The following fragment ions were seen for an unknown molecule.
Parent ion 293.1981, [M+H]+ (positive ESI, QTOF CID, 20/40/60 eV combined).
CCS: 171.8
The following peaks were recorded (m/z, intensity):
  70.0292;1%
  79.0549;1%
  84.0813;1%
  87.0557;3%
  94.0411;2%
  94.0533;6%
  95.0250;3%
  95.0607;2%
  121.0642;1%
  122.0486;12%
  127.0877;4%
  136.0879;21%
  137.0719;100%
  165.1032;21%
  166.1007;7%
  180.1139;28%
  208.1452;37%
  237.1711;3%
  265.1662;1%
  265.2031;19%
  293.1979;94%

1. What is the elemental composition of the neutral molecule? C15H24N4O2
2. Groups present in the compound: amide; lactam; piperazine; pyrazole
3. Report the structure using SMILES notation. CCC1C(=O)NCCN1C(=O)c1cc(C(C)C)nn1CC
4. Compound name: 3-ethyl-4-[1-ethyl-3-(propan-2-yl)-1H-pyrazole-5-carbonyl]piperazin-2-one
